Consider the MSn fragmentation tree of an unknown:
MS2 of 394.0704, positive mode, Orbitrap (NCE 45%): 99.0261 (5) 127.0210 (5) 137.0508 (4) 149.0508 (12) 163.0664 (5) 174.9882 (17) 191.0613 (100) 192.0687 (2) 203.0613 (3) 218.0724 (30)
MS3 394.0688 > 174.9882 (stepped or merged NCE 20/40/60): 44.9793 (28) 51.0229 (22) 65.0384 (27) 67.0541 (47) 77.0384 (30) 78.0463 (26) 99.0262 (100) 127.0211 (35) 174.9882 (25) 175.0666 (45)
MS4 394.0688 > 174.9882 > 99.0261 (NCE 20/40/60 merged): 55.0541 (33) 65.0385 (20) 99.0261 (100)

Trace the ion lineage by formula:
C17H17FN3O3S2+ -(C11H10FN3O)-> C6H7O2S2+ -(CO2S)-> C5H7S+
ADDUCT: [M+H]+
FORMULA: C17H16FN3O3S2
SMILES: CCc1ccc(S(=O)(=O)N2CCc3nc4ccc(F)cn4c(=O)c3C2)s1
